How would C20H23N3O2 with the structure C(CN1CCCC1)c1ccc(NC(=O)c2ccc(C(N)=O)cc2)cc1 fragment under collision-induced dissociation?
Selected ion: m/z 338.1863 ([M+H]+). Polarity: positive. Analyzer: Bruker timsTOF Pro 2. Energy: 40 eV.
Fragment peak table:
148.0400 [100]
267.1131 [10]
121.0652 [8]
120.0447 [6]
103.0183 [5]
250.0872 [3]
146.0609 [2]
CCS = 184.5
